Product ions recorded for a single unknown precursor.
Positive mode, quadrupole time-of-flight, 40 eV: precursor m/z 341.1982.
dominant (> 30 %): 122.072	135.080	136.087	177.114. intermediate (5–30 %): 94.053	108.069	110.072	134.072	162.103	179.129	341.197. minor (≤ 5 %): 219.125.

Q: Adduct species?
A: [M+H]+
Q: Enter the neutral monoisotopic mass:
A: 340.1899
Q: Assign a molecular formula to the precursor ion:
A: C19H25N4O2+
Q: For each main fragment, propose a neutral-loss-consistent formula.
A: 179.129 C9H15N4+; 177.114 C9H13N4+; 162.103 C9H12N3+; 136.087 C7H10N3+; 135.080 C9H11O+; 134.072 C7H8N3+; 122.072 C6H8N3+; 110.072 C5H8N3+
Q: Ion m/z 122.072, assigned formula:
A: C6H8N3+
Q: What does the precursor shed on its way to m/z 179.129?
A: C10H10O2
Q: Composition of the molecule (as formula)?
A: C19H24N4O2
Q: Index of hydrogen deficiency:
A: 10
Q: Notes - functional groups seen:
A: amide, benzene ring, piperazine, pyrimidine
Q: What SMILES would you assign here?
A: Cc1cc(C)cc(OCC(=O)N2CCN(c3cc(C)ncn3)CC2)c1
